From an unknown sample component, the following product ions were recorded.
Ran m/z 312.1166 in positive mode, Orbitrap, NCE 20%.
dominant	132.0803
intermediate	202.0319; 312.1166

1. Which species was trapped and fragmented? [M+H]+
2. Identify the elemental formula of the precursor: C17H18N3OS+
3. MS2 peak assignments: 132.0803 C9H10N+
4. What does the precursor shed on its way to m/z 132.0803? C8H8N2OS
5. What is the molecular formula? C17H17N3OS
6. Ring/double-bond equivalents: 11
7. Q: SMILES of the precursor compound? Cc1sc(NC(=O)CN2CCc3ccccc32)c(C#N)c1C
